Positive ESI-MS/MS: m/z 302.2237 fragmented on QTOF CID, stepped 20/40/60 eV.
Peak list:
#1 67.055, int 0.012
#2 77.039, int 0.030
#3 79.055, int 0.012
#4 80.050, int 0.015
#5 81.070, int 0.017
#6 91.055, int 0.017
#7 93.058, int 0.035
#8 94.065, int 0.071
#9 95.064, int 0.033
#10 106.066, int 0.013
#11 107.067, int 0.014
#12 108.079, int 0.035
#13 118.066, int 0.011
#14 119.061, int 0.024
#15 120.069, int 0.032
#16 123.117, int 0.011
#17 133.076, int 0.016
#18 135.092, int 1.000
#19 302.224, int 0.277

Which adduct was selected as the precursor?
[M+H]+
Candidate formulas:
C16H32NO2P (-2.1 ppm), C18H27N3O (+3.4 ppm), C8H25F2N9O (+4.7 ppm), C13H27F4N3 (+7.7 ppm), C15H31N3OS (-7.8 ppm); 8 CHNOPSFCl formulas within 10 ppm
Best-fit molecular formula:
C18H27N3O
Major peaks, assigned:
135.092 C8H11N2+, 94.065 C6H8N+, 93.058 C6H7N+
Annotation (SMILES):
CC(C)=CC1C(C(=O)NC2CCCc3c2cnn3C)C1(C)C
